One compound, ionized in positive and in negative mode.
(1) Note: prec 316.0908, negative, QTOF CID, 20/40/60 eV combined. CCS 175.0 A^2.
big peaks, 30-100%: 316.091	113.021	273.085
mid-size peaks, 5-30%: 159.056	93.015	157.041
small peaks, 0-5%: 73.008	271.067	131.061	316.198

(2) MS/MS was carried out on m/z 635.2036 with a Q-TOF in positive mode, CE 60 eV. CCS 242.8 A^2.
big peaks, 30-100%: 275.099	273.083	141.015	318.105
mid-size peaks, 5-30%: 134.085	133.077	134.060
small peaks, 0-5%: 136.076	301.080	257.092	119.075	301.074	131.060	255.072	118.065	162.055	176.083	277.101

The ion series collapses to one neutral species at 317.0981 from 316.0908 as [M-H]-, 317.0982 from 635.2036 as [2M+H]+.
- Suggest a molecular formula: C16H13F2N3O2
- Note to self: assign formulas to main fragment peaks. from the [2M+H]+ precursor, 318.105 C16H14F2N3O2+, 275.099 C15H13F2N2O+, 273.083 C15H11F2N2O+, 134.060 C8H8NO+
- Structure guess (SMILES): NC(=O)N1CCc2cc(NC(=O)c3ccc(F)c(F)c3)ccc21
